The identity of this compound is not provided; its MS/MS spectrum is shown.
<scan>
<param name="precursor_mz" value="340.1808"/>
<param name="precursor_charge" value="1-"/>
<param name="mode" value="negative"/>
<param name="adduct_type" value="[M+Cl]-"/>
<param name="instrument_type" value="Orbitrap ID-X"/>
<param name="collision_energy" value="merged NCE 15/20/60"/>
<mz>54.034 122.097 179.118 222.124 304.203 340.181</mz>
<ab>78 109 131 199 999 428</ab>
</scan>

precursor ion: C17H27ClN3O2-
fragments: 304.203 C17H26N3O2-
neutral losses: ClH (hydrogen chloride) to 304.203
formula: C17H27N3O2
groups: pyrimidine
smiles: CNc1cc(=O)n(C2CCCCC2)c(=O)n1C1CCCCC1
